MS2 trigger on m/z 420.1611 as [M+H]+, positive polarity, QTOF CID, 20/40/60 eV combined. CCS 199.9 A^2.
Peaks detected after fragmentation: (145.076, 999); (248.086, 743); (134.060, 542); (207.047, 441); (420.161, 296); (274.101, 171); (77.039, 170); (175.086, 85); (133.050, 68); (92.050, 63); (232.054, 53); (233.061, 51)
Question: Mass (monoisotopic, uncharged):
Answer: 419.1528
Question: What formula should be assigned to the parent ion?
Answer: C21H22N7OS+
Question: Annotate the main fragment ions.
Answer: 274.101 C14H16N3OS+, 248.086 C12H14N3OS+, 232.054 C11H10N3OS+, 77.039 C6H5+
Question: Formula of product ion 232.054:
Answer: C11H10N3OS+
Question: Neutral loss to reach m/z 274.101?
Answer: C7H6N4
Question: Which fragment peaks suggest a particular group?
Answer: 77.039 = phenyl
Question: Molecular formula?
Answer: C21H21N7OS
Question: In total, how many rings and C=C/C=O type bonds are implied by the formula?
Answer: 15
Question: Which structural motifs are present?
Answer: methoxy; thioether; benzene ring
Question: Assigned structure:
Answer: c1ccccc1-n1nnnc1C(C)Sc1nnc(-c2ccc(OC)cc2)n1CC=C
